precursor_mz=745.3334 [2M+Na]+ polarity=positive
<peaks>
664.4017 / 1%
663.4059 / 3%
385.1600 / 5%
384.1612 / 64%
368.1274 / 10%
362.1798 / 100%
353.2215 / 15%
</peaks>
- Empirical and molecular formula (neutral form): C20H27NO3S
- Degree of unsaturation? 8
- Instrument: Bruker timsTOF Pro 2
- Collision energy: 20 eV
- Collision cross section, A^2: 250.7
